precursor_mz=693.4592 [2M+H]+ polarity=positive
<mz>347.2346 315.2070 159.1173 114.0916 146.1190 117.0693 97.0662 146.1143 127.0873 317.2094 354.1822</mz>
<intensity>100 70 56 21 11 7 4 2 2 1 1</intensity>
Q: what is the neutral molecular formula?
C20H30N2O3
Molecule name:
1-(2,2-dimethyl-1,2,3,4-tetrahydronaphthalen-1-yl)-3-[(4-methoxyoxan-4-yl)methyl]urea
What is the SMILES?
COC1(CNC(=O)NC2c3ccccc3CCC2(C)C)CCOCC1
MS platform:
Bruker timsTOF Pro 2
Collision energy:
20/40/60 eV combined
Collision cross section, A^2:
266.0
